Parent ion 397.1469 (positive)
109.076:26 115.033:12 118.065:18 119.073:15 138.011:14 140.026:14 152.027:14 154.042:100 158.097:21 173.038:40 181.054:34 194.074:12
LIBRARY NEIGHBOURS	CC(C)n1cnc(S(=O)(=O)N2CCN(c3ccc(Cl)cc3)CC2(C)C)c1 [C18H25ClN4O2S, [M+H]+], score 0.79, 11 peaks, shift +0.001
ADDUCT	[M+H]+
FORMULA	C18H25ClN4O2S
SMILES	C(C)n1cc(S(=O)(=O)N2CCN(c3ccc(Cl)cc3)CC2(C)C)nc1C
INSTRUMENT	Bruker timsTOF Pro 2
COLLISION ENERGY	60 eV
CCS	188.9
